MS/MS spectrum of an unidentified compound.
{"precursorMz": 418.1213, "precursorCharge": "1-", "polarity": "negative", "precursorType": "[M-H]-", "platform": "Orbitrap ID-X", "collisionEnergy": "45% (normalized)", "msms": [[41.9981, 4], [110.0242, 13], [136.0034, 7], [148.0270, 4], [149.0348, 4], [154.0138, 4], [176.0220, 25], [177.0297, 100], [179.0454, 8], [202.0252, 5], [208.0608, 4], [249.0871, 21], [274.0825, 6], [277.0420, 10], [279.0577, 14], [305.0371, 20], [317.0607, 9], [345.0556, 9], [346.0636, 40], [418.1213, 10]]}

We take [M-H]-, so the intact neutral weighs 418.1213 + 1.0073 = 419.1286 Da.
Taking C20H19F2N3O5 from the 94 candidates at 5 ppm (-1.7 ppm error, RDBE 12).
Observed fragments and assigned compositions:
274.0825 C13H12N3O4-, loss of C7H6F2O
249.0871 C12H13N2O4-, loss of C8H5F2NO
202.0252 C9H4N3O3-, loss of C11H14F2O2
179.0454 C8H7N2O3-, loss of C12H11F2NO2
177.0297 C8H5N2O3-, loss of C12H13F2NO2
176.0220 C8H4N2O3-, loss of C12H14F2NO2
148.0270 C7H4N2O2-, loss of C13H14F2NO3
136.0034 C6H2NO3-, loss of C14H16F2N2O2
110.0242 C5H4NO2-, loss of C15H14F2N2O3
Which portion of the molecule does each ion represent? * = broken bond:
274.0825 *NC(=O)c1cn2c(c(*)c1=O)C(=O)N1C(C)CCOC1C2
249.0871 *c1cn2c(c(O)c1=O)C(=O)N1C(C)CCOC1C2
Which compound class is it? Organoheterocyclic compounds > Pyridines and derivatives > Pyridinecarboxylic acids and derivatives
The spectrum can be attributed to Dolutegravir, C20H19F2N3O5, CC1CCOC2Cn3cc(C(=O)NCc4ccc(F)cc4F)c(=O)c(O)c3C(=O)N12.
